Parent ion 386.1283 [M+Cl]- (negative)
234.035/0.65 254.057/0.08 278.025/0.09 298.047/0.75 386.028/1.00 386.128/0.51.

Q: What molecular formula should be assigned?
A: C20H21N3O3
Q: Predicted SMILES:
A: Cn1c(=O)oc2ccc(CNC(=O)NCC3CC3c3ccccc3)cc21
Q: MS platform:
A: Orbitrap ID-X
Q: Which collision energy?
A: NCE 15/20/60 merged
